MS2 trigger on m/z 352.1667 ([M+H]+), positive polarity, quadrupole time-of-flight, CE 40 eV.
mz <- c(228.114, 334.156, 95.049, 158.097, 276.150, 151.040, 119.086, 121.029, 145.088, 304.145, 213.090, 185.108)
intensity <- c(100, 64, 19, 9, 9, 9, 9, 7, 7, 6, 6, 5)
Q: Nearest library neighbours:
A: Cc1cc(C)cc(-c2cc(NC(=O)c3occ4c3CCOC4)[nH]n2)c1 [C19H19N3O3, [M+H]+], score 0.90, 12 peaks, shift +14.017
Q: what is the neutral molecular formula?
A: C20H21N3O3
Q: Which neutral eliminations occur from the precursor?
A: H2O (water) to 334.156
Q: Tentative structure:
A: Cc1cc(C)c(-c2cc(NC(=O)c3occ4c3CCOC4)[nH]n2)cc1C
